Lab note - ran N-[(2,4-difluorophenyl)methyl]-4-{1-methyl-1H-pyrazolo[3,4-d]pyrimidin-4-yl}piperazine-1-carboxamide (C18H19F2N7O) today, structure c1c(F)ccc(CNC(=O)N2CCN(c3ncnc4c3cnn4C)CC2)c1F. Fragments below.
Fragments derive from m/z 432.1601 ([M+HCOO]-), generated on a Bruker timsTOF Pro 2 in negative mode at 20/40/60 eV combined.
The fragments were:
S above 30% of base peak: 217.1211 [C10H13N6-] / 386.1546 [C18H18F2N7O-] | M 5-30%: 148.0630 [C6H6N5-] | W below 5%: 162.0789 [C7H8N5-]
